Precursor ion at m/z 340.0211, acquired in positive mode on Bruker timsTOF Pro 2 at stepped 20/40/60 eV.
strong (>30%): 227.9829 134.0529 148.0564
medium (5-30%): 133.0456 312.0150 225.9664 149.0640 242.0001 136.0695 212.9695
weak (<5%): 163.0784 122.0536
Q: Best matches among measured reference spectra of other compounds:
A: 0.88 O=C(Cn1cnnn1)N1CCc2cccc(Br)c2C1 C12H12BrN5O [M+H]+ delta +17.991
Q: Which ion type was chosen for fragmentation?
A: [M+H]+
Q: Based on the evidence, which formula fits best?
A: C12H11BrFN5O
Q: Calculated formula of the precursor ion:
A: C12H12BrFN5O+
Q: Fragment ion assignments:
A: 227.9829 C9H8BrFN+, 225.9664 C9H6BrFN+, 148.0564 C9H7FN+, 134.0529 C9H7F+, 133.0456 C9H6F+
Q: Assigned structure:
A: O=C(Cn1cnnn1)N1CCc2cc(Br)cc(F)c2C1
